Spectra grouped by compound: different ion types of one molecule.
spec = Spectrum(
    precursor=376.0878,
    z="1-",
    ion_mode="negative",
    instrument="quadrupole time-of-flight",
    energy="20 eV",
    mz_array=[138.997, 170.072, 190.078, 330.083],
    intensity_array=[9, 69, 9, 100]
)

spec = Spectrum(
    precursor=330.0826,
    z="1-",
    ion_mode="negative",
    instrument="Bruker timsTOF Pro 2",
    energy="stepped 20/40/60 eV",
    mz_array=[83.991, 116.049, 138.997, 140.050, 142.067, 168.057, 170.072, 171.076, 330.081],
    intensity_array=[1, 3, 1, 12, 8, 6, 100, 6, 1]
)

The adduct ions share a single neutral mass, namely 331.0896 from 376.0878 as [M+HCOO]-; 331.0899 from 330.0826 as [M-H]-.
Formula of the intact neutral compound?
C15H14FN5OS
Annotate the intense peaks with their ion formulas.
from the [M-H]- precursor, 170.072 C10H8N3-; 168.057 C10H6N3-; 142.067 C10H8N-; 140.050 C10H6N-
Resolved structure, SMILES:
C(NC(=O)Nc1ccnn1Cc1ccccc1F)c1nccs1
